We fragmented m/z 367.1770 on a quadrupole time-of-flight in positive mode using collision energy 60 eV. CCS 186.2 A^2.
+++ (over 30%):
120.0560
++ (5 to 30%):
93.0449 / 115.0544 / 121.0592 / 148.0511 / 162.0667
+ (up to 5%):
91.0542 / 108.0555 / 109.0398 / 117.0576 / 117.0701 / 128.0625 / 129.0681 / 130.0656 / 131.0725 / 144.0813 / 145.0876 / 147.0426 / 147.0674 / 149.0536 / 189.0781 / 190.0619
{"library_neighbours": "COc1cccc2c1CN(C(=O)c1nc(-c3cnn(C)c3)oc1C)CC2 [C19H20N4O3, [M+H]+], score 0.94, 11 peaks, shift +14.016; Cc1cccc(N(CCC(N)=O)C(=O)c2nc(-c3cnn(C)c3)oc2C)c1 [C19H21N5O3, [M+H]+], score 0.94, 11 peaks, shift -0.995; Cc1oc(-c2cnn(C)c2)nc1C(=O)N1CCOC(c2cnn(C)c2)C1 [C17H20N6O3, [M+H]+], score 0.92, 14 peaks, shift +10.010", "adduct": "[M+H]+", "neutral_mass": "366.1692", "formula": "C20H22N4O3", "fragments": "148.0511 C7H6N3O+; 120.0560 C6H6N3+; 93.0449 C5H5N2+", "smiles": "Cc1oc(-c2cnn(C)c2)nc1C(=O)N1CCOC(C)(c2ccccc2)C1", "name": "2-methyl-4-[5-methyl-2-(1-methyl-1H-pyrazol-4-yl)-1,3-oxazole-4-carbonyl]-2-phenylmorpholine"}
